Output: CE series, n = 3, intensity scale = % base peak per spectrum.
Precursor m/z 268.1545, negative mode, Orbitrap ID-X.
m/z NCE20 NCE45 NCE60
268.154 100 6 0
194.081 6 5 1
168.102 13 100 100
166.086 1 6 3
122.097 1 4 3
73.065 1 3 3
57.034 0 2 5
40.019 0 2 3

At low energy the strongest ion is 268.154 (C14H22NO4-), but at high energy 168.102 (C9H14NO2-) outgrows it.
Name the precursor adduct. [M-H]-
Write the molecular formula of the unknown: C14H23NO4
SMILES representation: CC(C)(C)OC(=O)N1C(C(=O)O)CC2CCCCC21
